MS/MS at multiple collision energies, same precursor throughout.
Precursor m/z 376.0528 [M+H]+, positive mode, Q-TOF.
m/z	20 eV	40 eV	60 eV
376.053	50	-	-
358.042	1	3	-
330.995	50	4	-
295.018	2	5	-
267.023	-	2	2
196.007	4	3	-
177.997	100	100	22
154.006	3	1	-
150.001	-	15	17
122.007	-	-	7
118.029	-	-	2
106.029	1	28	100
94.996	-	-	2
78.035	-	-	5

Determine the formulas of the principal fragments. 330.995 C15H8ClN2O3S+; 177.997 C8H4NO2S+; 150.001 C7H4NOS+. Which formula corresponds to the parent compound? C17H14ClN3O3S. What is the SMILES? CN(C)C(=O)c1ccc(Cl)c(NC(=O)c2csc(-c3ccco3)n2)c1.
